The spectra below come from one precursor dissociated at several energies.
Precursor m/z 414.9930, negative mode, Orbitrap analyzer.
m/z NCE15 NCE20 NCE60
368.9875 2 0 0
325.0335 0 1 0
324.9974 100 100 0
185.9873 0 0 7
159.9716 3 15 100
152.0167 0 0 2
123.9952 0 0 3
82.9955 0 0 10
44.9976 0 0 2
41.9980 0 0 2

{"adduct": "[M+HCOO]-", "formula": "C15H12Cl2N2O3S", "smiles": "O=C(NCC1CN(c2ccc(Cl)c(Cl)c2)C(=O)O1)c1cccs1"}
